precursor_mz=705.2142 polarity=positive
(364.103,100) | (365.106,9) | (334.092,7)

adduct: [2M+Na]+
formula: C16H23NO3S2
smiles: O=S(=O)(CC1CCC1)N1CCC2(CC1)OCCc1ccsc12
instrument: Bruker timsTOF Pro 2
collision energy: 60 eV
ccs: 267.7
